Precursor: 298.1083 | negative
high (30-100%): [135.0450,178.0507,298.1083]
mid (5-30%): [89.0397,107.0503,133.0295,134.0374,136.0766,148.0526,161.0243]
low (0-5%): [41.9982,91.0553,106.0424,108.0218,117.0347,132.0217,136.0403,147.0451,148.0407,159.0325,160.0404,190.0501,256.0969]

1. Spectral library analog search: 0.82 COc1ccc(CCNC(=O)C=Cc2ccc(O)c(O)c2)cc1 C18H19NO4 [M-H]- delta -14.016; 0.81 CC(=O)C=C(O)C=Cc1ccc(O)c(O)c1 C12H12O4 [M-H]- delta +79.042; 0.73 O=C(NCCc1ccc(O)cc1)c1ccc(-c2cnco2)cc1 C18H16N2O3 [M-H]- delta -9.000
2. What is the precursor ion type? [M-H]-
3. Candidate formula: C17H17NO4
4. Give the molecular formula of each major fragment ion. 178.0507 C9H8NO3-, 161.0243 C9H5O3-, 135.0450 C8H7O2-, 134.0374 C8H6O2-, 107.0503 C7H7O-
5. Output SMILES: O=C(C=Cc1ccc(O)c(O)c1)NCCc1ccc(O)cc1
6. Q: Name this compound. n-trans-caffeoyltyramine
7. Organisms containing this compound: Lycium chinense, Limoniastrum guyonianum, Ceratostigma willmottianum and others
8. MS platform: Orbitrap ID-X, MSn scans merged into one pseudo-MS2
9. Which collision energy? NCE 20/40/45/60 merged
